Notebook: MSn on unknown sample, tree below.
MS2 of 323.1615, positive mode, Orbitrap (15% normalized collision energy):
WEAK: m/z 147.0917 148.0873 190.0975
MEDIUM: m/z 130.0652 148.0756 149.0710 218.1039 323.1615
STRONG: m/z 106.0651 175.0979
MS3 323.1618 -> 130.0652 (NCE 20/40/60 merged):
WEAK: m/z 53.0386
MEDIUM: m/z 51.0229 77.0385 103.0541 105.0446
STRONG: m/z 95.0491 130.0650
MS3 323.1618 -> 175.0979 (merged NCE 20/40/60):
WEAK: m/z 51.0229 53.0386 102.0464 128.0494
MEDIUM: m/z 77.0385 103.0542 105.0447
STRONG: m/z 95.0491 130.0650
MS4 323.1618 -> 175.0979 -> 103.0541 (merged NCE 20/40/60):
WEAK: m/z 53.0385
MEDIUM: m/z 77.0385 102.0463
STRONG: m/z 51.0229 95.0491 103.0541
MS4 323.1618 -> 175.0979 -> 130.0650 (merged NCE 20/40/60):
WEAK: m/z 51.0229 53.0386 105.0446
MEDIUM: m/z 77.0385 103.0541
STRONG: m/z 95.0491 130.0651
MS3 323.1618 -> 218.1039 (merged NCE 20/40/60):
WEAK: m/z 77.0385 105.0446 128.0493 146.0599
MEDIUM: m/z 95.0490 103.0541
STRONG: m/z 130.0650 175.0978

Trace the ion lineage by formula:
C17H19N6O+ -(C8H8N2O)-> C9H11N4+ -(H3N3)-> C9H8N+
C17H19N6O+ -(C7H7N)-> C10H12N5O+
{"adduct": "[M+H]+", "formula": "C17H18N6O", "smiles": "O=C(NCCc1ccncc1)NCc1cn(-c2ccccc2)nn1"}
